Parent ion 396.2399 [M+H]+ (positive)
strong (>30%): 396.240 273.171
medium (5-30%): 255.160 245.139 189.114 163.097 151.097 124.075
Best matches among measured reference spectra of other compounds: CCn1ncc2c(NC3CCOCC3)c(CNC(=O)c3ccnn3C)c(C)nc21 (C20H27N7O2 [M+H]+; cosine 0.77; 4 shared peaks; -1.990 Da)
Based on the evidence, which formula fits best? C22H29N5O2
Label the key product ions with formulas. 273.171 C15H21N4O+, 255.160 C15H19N4+, 189.114 C10H13N4+, 163.097 C8H11N4+, 124.075 C7H10NO+
Best-matching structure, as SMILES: n1cnc(NC2CC2)cc1N1CCC(CCC(=O)Nc2cccc(OC)c2)CC1
Which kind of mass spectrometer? Orbitrap ID-X
Which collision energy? 45% (normalized)
